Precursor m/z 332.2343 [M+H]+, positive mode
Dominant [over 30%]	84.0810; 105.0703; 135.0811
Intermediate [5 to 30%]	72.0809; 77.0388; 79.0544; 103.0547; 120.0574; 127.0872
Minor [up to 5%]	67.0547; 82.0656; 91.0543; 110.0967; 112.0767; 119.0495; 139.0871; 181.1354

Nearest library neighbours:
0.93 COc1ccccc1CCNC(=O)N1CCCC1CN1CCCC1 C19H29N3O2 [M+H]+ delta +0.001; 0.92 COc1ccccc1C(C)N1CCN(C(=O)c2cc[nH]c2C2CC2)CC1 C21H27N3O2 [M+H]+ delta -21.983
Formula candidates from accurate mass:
C12H29N9S (+1.1 ppm), C19H29N3O2 (+3.2 ppm), C16H30F5N (-8.5 ppm); 13 CHNOPSFCl formulas within 10 ppm
Provide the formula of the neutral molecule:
C19H29N3O2
Formula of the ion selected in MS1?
C19H30N3O2+
For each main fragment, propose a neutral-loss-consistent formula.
135.0811 C9H11O+, 127.0872 C6H11N2O+, 120.0574 C6H6N3+, 105.0703 C8H9+, 103.0547 C8H7+, 84.0810 C5H10N+, 79.0544 C6H7+, 77.0388 C6H5+
Which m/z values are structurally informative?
91.0543 = benzyl/tropylium; 77.0388 = phenyl
How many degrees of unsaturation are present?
7
Structure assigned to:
N-[1-(2-methoxyphenyl)ethyl]-2-[(pyrrolidin-1-yl)methyl]pyrrolidine-1-carboxamide
Tentative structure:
COc1ccccc1C(C)NC(=O)N1CCCC1CN1CCCC1
MS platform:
Bruker timsTOF Pro 2
Collision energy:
60 eV
Collision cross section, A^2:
181.5
